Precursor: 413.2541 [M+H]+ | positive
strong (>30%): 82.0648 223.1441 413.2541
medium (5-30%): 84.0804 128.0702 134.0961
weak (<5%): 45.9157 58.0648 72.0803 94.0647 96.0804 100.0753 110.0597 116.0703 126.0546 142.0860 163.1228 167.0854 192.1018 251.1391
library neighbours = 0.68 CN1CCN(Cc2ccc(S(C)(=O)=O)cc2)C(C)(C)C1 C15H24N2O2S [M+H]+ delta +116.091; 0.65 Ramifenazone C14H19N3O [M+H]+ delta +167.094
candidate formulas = C19H37FO8 (-1.0 ppm), C23H32N4O3 (-1.5 ppm), C14H34FN8O3P (-1.8 ppm), C17H37ClN4O5 (+3.8 ppm), C20H33FN4O4 (-4.3 ppm); 29 CHNOPSFCl formulas within 5 ppm
formula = C23H32N4O3
precursor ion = C23H33N4O3+
smiles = C12(CC3CCC(C1)N3CC(=O)N1CCN(c3ccccc3)CC1)CN(C)C(=O)CO2
instrument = Orbitrap ID-X
collision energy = merged NCE 20/45/60
